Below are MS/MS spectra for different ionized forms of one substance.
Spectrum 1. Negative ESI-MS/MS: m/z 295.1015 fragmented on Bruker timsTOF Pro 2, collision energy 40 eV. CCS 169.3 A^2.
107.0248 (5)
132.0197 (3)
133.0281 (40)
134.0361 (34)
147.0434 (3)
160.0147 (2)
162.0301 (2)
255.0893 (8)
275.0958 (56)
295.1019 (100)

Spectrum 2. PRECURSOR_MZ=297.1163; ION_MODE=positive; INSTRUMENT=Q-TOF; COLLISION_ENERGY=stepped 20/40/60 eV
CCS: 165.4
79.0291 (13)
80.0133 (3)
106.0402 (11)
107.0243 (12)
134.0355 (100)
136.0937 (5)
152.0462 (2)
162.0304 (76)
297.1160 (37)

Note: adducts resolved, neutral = 296.1088 from 295.1015 as [M-H]-, 296.1090 from 297.1163 as [M+H]+.
Formula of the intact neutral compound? C13H14F2N4O2
What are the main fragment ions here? from the [M-H]- precursor, 275.0958 C13H12FN4O2-; 255.0893 C13H11N4O2-; 134.0361 C6H4N3O-; 132.0197 C6H2N3O-
Which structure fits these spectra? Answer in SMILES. c1cc(C(=O)N2CCC(C(F)F)CC2)nc2[nH]c(=O)[nH]c12
Identify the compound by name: 5-[4-(difluoromethyl)piperidine-1-carbonyl]-1H,2H,3H-imidazo[4,5-b]pyridin-2-one
